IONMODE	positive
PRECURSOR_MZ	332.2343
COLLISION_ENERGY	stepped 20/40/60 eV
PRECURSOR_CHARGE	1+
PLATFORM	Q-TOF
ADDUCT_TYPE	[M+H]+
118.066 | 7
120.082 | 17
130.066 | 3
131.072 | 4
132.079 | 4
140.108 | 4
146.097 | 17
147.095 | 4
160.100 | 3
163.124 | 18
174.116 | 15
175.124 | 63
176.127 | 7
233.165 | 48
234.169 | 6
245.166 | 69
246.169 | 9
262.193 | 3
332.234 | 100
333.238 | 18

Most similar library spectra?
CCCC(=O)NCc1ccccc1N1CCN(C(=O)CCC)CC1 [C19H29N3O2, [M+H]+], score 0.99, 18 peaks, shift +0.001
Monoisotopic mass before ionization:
331.2260
Formula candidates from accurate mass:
C16H30FN3O3 (-0.3 ppm), C12H29N9S (+1.1 ppm), C19H29N3O2 (+3.2 ppm), C16H33N3O2S (-7.0 ppm), C14H27F2N7 (-7.8 ppm); 13 CHNOPSFCl formulas within 10 ppm
Identify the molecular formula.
C19H29N3O2
SMILES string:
CC(C)C(=O)NCc1ccccc1N1CCN(C(=O)C(C)C)CC1
